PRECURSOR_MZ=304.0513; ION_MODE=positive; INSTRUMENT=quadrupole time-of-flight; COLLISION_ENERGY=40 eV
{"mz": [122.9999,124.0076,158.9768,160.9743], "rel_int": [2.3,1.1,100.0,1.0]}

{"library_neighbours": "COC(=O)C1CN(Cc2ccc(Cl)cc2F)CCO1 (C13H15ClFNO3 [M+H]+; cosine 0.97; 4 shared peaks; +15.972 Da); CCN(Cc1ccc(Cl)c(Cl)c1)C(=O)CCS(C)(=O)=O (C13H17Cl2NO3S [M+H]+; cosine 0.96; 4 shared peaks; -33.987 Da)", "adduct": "[M+H]+", "candidate_formulas": "C11H14ClN3O3S (-1.4 ppm), C8H17NO7S2 (-2.0 ppm), C13H15Cl2NO3 (+3.7 ppm); 59 CHNOPSFCl formulas within 10 ppm", "formula": "C13H15Cl2NO3", "fragments": "158.9768 C7H5Cl2+", "smiles": "O=C(O)C1(O)CCCN(Cc2c(Cl)cccc2Cl)C1"}
